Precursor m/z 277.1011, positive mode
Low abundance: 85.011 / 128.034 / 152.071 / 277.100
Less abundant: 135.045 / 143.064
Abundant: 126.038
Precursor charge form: [M+H]+
Which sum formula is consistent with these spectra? C14H16N2O2S
Determine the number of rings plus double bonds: 8
What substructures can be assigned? amide; phenol; benzene ring; thiazole
Please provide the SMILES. Cc1ccc(O)c(C(=O)NC(C)c2csc(C)n2)c1
Which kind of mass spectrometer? Bruker timsTOF Pro 2
Energy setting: 20 eV
CCS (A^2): 163.8
